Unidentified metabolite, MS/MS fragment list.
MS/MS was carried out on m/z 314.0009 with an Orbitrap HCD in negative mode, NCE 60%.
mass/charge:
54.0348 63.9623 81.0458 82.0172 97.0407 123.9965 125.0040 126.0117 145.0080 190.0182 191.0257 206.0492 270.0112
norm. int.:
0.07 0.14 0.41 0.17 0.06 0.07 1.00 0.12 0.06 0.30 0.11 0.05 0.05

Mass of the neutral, [M-H]- basis: 314.0009 + 1.0073 = 315.0082 Da
formula_candidates=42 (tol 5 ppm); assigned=C11H10ClN3O4S; error=+0.4 ppm; rdbe=8
Identify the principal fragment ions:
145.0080 C4H5N2O2S-, loss of C7H4ClNO2
126.0117 C6H5ClN-, loss of C5H4N2O4S
123.9965 C6H3ClN-, loss of C5H6N2O4S
81.0458 C4H5N2-, loss of C7H4ClNO4S
63.9623 O2S-, loss of C11H9ClN3O2
The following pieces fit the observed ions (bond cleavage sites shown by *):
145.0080 *S(=O)(=O)c1ccnn1C
126.0117 *Nc1ccc(Cl)cc1*
123.9965 *Nc1ccc(Cl)cc1*
81.0458 *c1ccnn1C
Result: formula C11H10ClN3O4S, SMILES Cn1nccc1S(=O)(=O)Nc1ccc(Cl)cc1C(=O)O
